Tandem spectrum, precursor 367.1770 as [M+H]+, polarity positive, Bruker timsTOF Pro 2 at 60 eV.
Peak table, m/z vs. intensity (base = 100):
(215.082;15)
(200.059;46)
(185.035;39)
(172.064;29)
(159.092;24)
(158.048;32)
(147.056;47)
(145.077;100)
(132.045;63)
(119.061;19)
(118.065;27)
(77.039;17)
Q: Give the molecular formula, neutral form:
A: C20H22N4O3
Q: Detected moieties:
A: amide; lactam; aniline nitrogen; benzene ring
Q: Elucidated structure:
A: CNC(=O)c1ccccc1NCC(=O)N1c2ccccc2NC(=O)CC1C
